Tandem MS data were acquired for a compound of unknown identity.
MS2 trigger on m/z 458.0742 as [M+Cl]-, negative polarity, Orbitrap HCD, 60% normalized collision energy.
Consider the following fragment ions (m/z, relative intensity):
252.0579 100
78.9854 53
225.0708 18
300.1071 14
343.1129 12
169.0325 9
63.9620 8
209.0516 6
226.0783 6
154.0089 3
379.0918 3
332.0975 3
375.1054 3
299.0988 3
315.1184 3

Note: [M+Cl]- assumed; M = 458.0742 - 34.9694 = 423.1048 Da.
5 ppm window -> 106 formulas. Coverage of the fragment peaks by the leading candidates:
C12H16F3N9O3S -0.2 ppm, 100%
C14H19F6N3O3S -0.8 ppm, 100%
C15H26N3O5PS2 -0.8 ppm, 100%
C22H18FN3O3S -1.2 ppm, 100%
The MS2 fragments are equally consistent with C22H18FN3O3S and with C12H16F3N9O3S; C22H18FN3O3S is the formula (-1.2 ppm, RDBE 15).
The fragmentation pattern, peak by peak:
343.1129 C21H14FN3O-, loss of CH4ClO2S
226.0783 C13H9FN3-, loss of C9H9ClO3S
209.0516 C13H6FN2-, loss of C9H12ClNO3S
169.0325 C8H9O2S-, loss of C14H9ClFN3O
78.9854 CH3O2S-, loss of C21H15ClFN3O
63.9620 O2S-, loss of C22H18ClFN3O
Give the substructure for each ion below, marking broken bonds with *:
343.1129 *c1ccc(C)c(C(=O)Nc2ccc(-c3nc4c(F)cccc4[nH]3)cc2)c1
226.0783 *Nc1ccc(-c2nc3c(F)cccc3[nH]2)cc1
209.0516 *c1ccc(-c2nc3c(F)cccc3[nH]2)cc1
169.0325 *c1cc(S(C)(=O)=O)ccc1C
Confirmed: Cc1ccc(S(C)(=O)=O)cc1C(=O)Nc1ccc(-c2nc3c(F)cccc3[nH]2)cc1 (C22H18FN3O3S).
